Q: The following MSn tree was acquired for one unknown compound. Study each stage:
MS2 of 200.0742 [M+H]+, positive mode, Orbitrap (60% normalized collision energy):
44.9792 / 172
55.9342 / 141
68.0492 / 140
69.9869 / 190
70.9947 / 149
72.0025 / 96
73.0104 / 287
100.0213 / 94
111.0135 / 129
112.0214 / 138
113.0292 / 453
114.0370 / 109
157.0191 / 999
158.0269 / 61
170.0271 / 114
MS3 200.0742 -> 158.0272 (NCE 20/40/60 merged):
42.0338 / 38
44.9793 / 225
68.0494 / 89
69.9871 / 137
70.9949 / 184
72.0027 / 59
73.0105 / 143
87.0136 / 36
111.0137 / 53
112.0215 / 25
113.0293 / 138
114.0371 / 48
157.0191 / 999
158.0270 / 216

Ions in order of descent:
C9H14NO2S+ -(C3H6)-> C6H8NO2S+
Top-ranked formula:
C9H13NO2S
Elucidated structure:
Cc1nc(CC(C)C)sc1C(=O)O
